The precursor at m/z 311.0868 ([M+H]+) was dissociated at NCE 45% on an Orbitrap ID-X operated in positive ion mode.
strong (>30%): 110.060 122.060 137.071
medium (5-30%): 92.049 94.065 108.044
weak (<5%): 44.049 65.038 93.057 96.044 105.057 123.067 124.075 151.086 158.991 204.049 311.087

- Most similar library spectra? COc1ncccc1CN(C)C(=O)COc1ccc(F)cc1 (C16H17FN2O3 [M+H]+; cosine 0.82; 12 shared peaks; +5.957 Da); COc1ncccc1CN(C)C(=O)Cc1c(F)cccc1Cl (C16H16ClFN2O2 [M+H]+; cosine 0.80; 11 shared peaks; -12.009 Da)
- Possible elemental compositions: C14H13ClF2N4 (-0.5 ppm), C9H19ClN6S2 (-1.9 ppm), C14H15FN2O3S (+2.5 ppm), C11H19ClF4OS (+4.5 ppm); 33 CHNOPSFCl formulas within 5 ppm
- Formula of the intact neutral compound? C14H15FN2O3S
- Product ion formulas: 204.049 C8H11FNO2S+; 137.071 C7H9N2O+; 124.075 C7H10NO+; 122.060 C7H8NO+; 110.060 C6H8NO+; 108.044 C6H6NO+; 94.065 C6H8N+; 92.049 C6H6N+
- Can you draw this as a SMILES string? COc1ncccc1CN(C)S(=O)(=O)c1ccccc1F
- Which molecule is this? 2-FLUORO-N-[(2-METHOXYPYRIDIN-3-YL)METHYL]-N-METHYLBENZENE-1-SULFONAMIDE
